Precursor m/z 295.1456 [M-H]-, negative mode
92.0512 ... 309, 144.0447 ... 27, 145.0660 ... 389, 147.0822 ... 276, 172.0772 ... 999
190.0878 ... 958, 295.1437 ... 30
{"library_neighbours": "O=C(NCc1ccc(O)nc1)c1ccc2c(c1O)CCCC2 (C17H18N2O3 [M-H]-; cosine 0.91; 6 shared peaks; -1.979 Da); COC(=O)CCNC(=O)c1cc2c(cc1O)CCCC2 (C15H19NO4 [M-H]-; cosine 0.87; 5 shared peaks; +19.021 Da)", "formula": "C18H20N2O2", "fragments": "190.0878 C11H12NO2-, 172.0772 C11H10NO-, 145.0660 C10H9O-", "groups": "amide, phenol, benzene ring, pyridine", "smiles": "c1(C(=O)NCCc2cccnc2)ccc2c(c1O)CCCC2", "instrument": "Bruker timsTOF Pro 2", "collision_energy": "40 eV", "ccs": "176.4"}
